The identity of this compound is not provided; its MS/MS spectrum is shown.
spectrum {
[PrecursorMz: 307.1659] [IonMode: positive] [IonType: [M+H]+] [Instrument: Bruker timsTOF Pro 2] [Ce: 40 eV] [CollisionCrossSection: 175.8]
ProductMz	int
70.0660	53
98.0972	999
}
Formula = C16H22N2O4
Name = 4-{2-[(1-methylpiperidin-2-yl)formamido]ethoxy}benzoic acid
Smiles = CN1CCCCC1C(=O)NCCOc1ccc(C(=O)O)cc1
